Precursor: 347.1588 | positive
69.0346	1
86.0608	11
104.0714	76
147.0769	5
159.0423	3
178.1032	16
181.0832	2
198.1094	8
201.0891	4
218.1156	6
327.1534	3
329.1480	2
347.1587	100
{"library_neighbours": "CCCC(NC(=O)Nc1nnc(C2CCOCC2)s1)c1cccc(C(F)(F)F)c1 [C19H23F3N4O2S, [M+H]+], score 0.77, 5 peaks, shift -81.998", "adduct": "[M+H]+", "formula": "C16H21F3N2O3", "rdbe": "6", "smiles": "CC(NC(=O)NC1COCC1O)C(C)c1ccccc1C(F)(F)F", "name": "3-(4-hydroxyoxolan-3-yl)-1-{3-[2-(trifluoromethyl)phenyl]butan-2-yl}urea", "instrument": "Bruker timsTOF Pro 2", "collision_energy": "20 eV", "ccs": "172.6"}
